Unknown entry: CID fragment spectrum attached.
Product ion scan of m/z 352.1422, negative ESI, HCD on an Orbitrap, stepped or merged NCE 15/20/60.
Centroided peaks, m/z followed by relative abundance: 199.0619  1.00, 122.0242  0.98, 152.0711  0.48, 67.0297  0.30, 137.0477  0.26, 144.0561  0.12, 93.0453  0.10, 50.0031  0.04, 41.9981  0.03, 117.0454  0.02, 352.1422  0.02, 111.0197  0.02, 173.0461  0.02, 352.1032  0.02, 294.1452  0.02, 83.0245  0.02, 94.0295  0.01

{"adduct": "[M-H]-", "diagnostic_ions": "41.9981 = cyanate", "formula": "C18H19N5O3", "rdbe": "12", "smiles": "COc1ccc(OC)c(NC(=O)NCc2cccnc2-n2ccnc2)c1"}
